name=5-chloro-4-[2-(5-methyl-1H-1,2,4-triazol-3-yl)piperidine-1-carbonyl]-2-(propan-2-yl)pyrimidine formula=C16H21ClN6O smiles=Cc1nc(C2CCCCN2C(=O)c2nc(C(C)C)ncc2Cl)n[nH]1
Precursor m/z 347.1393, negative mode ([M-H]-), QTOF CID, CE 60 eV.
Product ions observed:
SMALL PEAKS (<5%): m/z 96.057 [C4H6N3-], 119.060 [C7H7N2-], 146.073 [C8H8N3-]
MID-SIZE PEAKS (5-30%): m/z 122.072 [C6H8N3-], 132.057 [C7H6N3-], 134.072 [C7H8N3-], 191.093 [C9H11N4O-]
BIG PEAKS (>30%): m/z 121.064, 148.088 [C8H10N3-]
CCS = 183.3
